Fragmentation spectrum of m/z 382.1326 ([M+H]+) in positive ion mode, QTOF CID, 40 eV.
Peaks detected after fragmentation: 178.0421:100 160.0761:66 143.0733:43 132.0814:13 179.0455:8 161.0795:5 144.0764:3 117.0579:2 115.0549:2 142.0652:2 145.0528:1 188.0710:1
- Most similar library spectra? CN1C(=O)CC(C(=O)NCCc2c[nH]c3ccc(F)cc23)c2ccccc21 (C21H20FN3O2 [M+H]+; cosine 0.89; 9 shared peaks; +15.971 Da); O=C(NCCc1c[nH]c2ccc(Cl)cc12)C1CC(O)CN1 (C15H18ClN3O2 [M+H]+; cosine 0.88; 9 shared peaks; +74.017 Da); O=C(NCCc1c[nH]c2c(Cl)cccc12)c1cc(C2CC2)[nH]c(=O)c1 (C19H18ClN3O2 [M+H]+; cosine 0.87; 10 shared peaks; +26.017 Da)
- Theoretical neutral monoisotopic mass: 381.1244
- Which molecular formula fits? C21H20ClN3O2
- Report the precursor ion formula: C21H21ClN3O2+
- Main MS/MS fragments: 178.0421 C10H9ClN+; 160.0761 C10H10NO+; 143.0733 C10H9N+; 132.0814 C9H10N+
- Translate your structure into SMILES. CN1C(=O)CC(C(=O)NCCc2c[nH]c3cc(Cl)ccc23)c2ccccc21
